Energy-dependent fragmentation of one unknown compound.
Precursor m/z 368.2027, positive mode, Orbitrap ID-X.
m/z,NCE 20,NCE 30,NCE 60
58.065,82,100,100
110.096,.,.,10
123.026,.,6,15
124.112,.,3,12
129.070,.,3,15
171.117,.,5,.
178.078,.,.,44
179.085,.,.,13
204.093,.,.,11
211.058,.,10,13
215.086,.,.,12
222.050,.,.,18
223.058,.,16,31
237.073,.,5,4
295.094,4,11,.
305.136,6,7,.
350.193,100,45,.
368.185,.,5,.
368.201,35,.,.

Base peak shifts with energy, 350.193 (C23H28NS+) first, then 58.065 (C3H8N+) at the top of the ramp.
Ion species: [M+H]+. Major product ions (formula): 350.193 C23H28NS+, 223.058 C15H11S+, 222.050 C15H10S+, 215.086 C17H11+, 211.058 C14H11S+, 204.093 C16H12+, 179.085 C14H11+, 178.078 C14H10+. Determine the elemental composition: C23H29NOS. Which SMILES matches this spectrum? c1ccc2c(c1)C(O)(C1CCCCC1CN(C)C)c1ccccc1SC2.
